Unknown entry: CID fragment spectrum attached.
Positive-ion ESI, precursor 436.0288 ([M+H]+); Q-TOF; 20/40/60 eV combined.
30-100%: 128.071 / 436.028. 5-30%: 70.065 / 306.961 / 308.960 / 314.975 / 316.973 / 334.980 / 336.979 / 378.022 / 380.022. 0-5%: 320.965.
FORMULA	C16H14BrF4N3O2
SMILES	c12cc(Br)cc(F)c1nc(C(F)(F)F)cc2N1CCN(C(=O)CO)CC1
